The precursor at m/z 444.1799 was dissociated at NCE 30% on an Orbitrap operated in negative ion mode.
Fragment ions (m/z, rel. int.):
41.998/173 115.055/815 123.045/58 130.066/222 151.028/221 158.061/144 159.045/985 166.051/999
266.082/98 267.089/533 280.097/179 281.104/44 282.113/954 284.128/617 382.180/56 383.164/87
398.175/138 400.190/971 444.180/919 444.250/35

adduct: [M-H]-
formula: C27H27NO5
precursor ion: C27H26NO5-
fragments: 400.190 C26H26NO3-, 284.128 C17H18NO3-, 282.113 C17H16NO3-, 267.089 C16H13NO3-, 166.051 C8H8NO3-, 159.045 C10H7O2-, 130.066 C9H8N-, 115.055 C9H7-
smiles: c1cccc2c1CC(NC(=O)c1ccc(OC)c(OCCc3cccc(C)c3)c1)(C(=O)O)C2
